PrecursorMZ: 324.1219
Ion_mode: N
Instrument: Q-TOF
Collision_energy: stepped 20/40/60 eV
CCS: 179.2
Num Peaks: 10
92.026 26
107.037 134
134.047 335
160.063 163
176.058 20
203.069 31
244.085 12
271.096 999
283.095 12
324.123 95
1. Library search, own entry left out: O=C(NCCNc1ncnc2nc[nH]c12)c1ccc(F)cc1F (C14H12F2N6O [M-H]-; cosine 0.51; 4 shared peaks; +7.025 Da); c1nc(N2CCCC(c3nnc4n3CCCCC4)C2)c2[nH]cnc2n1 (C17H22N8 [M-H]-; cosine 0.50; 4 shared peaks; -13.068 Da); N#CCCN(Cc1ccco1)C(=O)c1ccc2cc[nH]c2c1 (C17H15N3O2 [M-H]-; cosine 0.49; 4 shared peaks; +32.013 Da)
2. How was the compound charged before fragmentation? [M-H]-
3. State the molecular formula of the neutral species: C15H15N7O2
4. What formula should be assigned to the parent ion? C15H14N7O2-
5. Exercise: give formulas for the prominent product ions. 271.096 C12H11N6O2-, 203.069 C8H7N6O-, 160.063 C7H6N5-, 134.047 C5H4N5-
6. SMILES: N#CCCn1ncc2c(NCCNC(=O)c3ccco3)ncnc21
